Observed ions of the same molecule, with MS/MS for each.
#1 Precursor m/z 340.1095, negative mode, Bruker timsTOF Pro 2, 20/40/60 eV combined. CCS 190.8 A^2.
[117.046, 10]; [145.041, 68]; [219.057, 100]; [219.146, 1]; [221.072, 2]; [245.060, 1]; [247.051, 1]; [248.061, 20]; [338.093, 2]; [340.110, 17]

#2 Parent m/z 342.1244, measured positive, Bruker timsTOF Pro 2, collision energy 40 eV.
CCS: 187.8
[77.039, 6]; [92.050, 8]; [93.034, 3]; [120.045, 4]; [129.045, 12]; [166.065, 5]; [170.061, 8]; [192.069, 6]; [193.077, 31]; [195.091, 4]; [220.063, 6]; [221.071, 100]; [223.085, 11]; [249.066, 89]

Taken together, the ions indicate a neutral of 341.1168 from 340.1095 as [M-H]-; 341.1171 from 342.1244 as [M+H]+.
Q: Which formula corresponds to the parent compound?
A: C21H15N3O2
Q: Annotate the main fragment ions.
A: from the [M+H]+ precursor, 249.066 C15H9N2O2+; 223.085 C14H11N2O+; 221.071 C14H9N2O+; 193.077 C13H9N2+; 129.045 C8H5N2+
Q: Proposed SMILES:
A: O=C(Nc1ccccc1)c1cccc(Oc2cnc3ccccc3n2)c1
